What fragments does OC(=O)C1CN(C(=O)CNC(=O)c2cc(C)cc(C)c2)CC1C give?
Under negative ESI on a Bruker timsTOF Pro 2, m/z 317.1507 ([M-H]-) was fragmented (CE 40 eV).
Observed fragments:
│ Mass │ Intensity │ annotation │
│ 99.0196 │ 8.8 │ C3H3N2O2- │
│ 105.0704 │ 9.9 │ C8H9- │
│ 128.0717 │ 36.3 │ C6H10NO2- │
│ 130.0663 │ 4.0 │ C9H8N- │
│ 139.0865 │ 4.1 │ C7H11N2O- │
│ 144.0824 │ 15.1 │ C10H10N- │
│ 148.0769 │ 4.8 │ C9H10NO- │
│ 160.0759 │ 15.9 │ C10H10NO- │
│ 162.0923 │ 26.8 │ C10H12NO- │
│ 167.0828 │ 5.1 │ C8H11N2O2- │
│ 187.0875 │ 8.5 │ C11H11N2O- │
│ 188.0715 │ 31.0 │ C11H10NO2- │
│ 205.0976 │ 100.0 │ C11H13N2O2- │
│ 273.1610 │ 9.8 │ C16H21N2O2- │
CCS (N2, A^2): 190.3
